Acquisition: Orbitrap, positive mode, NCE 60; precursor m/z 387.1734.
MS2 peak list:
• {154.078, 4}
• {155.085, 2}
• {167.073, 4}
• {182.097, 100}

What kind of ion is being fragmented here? [M+H]+. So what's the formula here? C21H26N2O3S. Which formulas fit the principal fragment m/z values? 182.097 C13H12N+; 154.078 C12H10+. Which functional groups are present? amide; aniline nitrogen; sulfonamide; benzene ring. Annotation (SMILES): CS(=O)(=O)N(CC(=O)NC1CCCCC1)c1ccc2c3c(cccc13)CC2.
